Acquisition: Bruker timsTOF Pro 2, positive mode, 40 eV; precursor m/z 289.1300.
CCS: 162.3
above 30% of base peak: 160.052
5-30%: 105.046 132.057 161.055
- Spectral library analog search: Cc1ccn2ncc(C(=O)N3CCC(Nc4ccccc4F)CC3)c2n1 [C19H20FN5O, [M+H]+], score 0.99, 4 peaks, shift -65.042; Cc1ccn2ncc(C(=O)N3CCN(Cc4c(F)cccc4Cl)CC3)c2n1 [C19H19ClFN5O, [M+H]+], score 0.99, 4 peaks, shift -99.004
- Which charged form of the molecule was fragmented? [M+H]+
- State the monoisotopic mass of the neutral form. 288.1222
- Elemental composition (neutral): C14H16N4O3
- What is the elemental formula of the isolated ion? C14H17N4O3+
- Fragmentation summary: 160.052 C8H6N3O+, 132.057 C7H6N3+
- Functional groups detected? carboxylic acid, amide, pyrrolidine, pyrazole, pyrimidine
- Output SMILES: Cc1nn2cccnc2c1C(=O)N1CCC(C)(C(=O)O)C1
